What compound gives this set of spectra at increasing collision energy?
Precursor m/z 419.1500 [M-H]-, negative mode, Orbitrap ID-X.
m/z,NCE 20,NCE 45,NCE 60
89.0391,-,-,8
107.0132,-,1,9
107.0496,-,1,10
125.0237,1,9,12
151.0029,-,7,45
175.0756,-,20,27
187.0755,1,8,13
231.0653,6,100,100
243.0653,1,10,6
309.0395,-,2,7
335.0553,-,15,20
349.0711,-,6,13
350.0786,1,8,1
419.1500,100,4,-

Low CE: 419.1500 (C25H23O6-) most intense. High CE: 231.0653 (C13H11O4-) most intense.
Question: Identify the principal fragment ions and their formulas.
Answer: 349.0711 C20H13O6-, 335.0553 C19H11O6-, 243.0653 C14H11O4-, 231.0653 C13H11O4-, 187.0755 C12H11O2-, 175.0756 C11H11O2-, 151.0029 C7H3O4-, 107.0496 C7H7O-
Question: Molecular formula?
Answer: C25H24O6
Question: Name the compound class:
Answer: Phenylpropanoids and polyketides / Flavonoids
Question: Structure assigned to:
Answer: Kuwanon A
Question: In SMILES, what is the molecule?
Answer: CC(C)=CCc1c(-c2ccc(O)c3c2OC(C)(C)C=C3)oc2cc(O)cc(O)c2c1=O
Question: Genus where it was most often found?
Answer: Morus
